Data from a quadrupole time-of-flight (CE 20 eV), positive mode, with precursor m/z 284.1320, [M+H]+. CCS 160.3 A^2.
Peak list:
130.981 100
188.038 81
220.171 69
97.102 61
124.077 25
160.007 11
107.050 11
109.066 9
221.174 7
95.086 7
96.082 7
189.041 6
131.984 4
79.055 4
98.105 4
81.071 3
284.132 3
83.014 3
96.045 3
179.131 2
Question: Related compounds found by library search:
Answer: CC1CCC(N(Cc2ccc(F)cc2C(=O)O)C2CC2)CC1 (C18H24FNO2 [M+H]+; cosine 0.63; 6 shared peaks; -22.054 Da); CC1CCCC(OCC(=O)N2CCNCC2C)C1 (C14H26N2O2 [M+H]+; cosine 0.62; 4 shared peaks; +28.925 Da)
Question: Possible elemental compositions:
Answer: C7H21N7OS2 (-0.6 ppm), C14H21NO3S (+1.8 ppm), C9H16F3N5O2 (-3.1 ppm), C11H19F2NO5 (+5.6 ppm), C14H18FNO4 (+9.7 ppm); 18 CHNOPSFCl formulas within 10 ppm
Question: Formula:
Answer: C14H21NO3S
Question: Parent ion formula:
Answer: C14H22NO3S+
Question: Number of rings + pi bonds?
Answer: 5
Question: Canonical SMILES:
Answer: C=CCN(CC1CCCCC1)S(=O)(=O)c1ccco1
